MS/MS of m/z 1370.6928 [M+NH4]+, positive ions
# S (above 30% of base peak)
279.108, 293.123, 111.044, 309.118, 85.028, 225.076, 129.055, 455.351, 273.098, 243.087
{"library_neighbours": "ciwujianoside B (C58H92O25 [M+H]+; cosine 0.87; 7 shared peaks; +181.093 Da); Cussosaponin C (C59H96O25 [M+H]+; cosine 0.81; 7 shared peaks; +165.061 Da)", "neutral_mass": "1352.6612", "formula": "C64H104O30", "precursor_ion": "C64H108NO30+", "smiles": "CC1OC(OC2C(OC3CCC4(C)C(CCC5(C)C4CC=C4C6CC(C)(C)CCC6(C(=O)OC6OCC(O)C(O)C6OC6OC(C)C(OC7OC(CO)C(O)C(O)C7O)C(O)C6O)C(O)CC45C)C3(C)C)OC(CO)C(OC3OCC(O)C(O)C3O)C2O)C(O)C(O)C1O", "name": "Helianthoside 2", "instrument": "Orbitrap ID-X, MSn scans merged into one pseudo-MS2", "collision_energy": "merged NCE 15/20/40/60"}
